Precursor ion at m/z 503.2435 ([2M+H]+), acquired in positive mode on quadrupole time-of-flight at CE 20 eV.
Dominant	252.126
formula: C11H14FN5O
precursor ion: C22H29F2N10O2+
